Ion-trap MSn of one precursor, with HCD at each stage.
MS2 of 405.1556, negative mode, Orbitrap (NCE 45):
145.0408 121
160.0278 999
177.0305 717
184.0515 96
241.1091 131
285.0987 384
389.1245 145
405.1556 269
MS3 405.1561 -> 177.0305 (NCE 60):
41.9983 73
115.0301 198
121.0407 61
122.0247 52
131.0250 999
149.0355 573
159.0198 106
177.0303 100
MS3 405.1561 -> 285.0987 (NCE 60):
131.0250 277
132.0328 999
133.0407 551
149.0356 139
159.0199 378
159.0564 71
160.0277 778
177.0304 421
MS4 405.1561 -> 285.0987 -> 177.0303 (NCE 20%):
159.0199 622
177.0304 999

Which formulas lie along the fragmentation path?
C22H21N4O4- -(C8H8O)-> C14H13N4O3-
Which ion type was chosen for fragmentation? [M-H]-. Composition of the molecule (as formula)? C22H22N4O4. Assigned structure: c12nccc(OC)c1c(C(=O)C(=O)N1CCN(C(=O)c3ccccc3)CC1C)c[nH]2.
